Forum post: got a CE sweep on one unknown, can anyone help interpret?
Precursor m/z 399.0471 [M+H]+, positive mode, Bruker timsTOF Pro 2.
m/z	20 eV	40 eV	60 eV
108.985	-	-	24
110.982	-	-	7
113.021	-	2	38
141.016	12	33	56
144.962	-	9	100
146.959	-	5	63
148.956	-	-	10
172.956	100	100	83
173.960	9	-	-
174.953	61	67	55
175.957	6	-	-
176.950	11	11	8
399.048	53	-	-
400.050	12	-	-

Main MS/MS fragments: 141.016 C7H3F2O+, 113.021 C6H3F2+
Which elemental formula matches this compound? C18H14Cl2F2N2O2
Report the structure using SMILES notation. O=C(c1cc(F)ccc1F)N1CCN(C(=O)c2cccc(Cl)c2Cl)CC1
